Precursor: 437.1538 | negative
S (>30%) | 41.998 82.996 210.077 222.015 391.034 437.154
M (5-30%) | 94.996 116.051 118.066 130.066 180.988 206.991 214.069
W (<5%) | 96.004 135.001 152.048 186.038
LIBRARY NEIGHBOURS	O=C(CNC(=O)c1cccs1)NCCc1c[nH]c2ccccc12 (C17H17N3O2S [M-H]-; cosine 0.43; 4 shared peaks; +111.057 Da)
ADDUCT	[M-H]-
FORMULA	C24H26N2O4S
FRAGMENTS	214.069 C13H12NS-; 210.077 C10H12NO4-; 130.066 C9H8N-; 118.066 C8H8N-; 116.051 C8H6N-; 94.996 C5H3S-; 82.996 C4H3S-; 41.998 CNO-
DIAGNOSTIC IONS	41.998 = cyanate
GROUPS	amide; methoxy; aniline nitrogen; benzene ring; thiophene
SMILES	O(C)c1c(OC)cc(C(=O)NCC(c2cccs2)N2CCc3ccccc32)cc1OC
INSTRUMENT	Orbitrap ID-X, MSn scans merged into one pseudo-MS2
COLLISION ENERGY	NCE 20/30/40/60 merged
